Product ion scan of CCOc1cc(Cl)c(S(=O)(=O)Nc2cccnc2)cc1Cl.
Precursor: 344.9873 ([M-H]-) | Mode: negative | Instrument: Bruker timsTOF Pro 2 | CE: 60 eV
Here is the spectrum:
mzs = np.array([91.031, 92.037, 93.045, 149.974, 153.020, 159.948, 180.035, 185.952, 188.998, 216.014, 224.979])
intensities = np.array([5, 5, 17, 11, 9, 40, 10, 100, 49, 5, 5])
CCS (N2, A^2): 173.3
